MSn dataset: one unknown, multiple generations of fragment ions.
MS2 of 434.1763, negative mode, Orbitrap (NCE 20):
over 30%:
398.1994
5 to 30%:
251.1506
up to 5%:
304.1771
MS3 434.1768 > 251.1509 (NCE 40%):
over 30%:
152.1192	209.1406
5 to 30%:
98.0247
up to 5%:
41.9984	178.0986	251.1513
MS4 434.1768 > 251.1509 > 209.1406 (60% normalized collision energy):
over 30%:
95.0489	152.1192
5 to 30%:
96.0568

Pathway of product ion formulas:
C21H26ClFN5O2- -(C9H7ClFN)-> C12H19N4O2- -(C2H2O)-> C10H17N4O-
1. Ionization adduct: [M+Cl]-
2. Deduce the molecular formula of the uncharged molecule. C21H26FN5O2
3. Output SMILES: CC(=O)NC(Cc1c[nH]c2cc(F)ccc12)C(=O)Nc1cc(CC(C)(C)C)[nH]n1
